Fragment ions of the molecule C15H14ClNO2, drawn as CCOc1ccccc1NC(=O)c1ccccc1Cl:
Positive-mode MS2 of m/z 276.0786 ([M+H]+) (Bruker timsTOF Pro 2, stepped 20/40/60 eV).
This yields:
strong (>30%): 138.996 [C7H4ClO+] 111.000 [C6H4Cl+]
medium (5-30%): 75.024 [C6H3+]
weak (<5%): 74.016 [C6H2+]
